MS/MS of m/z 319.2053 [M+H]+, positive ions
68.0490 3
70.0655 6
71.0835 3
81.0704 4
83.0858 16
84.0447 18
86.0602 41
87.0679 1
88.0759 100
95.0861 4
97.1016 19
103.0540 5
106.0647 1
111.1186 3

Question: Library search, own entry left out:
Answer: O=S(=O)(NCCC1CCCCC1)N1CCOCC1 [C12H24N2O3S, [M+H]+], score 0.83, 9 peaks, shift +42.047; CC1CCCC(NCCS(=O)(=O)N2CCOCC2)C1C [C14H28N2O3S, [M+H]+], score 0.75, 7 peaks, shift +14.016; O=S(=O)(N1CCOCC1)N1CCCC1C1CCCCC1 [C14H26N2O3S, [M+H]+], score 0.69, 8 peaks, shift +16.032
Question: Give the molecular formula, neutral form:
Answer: C15H30N2O3S
Question: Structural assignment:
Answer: O=S(=O)(NC1CCC(C(C)(C)CC)CC1)N1CCOCC1
Question: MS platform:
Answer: Bruker timsTOF Pro 2
Question: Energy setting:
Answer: 60 eV
Question: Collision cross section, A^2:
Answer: 179.4
